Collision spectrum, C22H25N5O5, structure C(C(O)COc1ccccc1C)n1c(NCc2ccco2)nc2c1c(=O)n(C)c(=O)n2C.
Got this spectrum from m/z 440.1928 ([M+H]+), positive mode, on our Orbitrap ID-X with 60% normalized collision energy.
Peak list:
     Ion m/z        Abund        label
     238.093         0.12   C9H12N5O3+
     234.099         0.13  C10H12N5O2+
     208.083         0.10   C8H10N5O2+
     177.077         0.07     C8H9N4O+
     147.080         0.12     C10H11O+
     119.085         0.13       C9H11+
      81.033         1.00       C5H5O+
      53.038         0.15        C4H5+
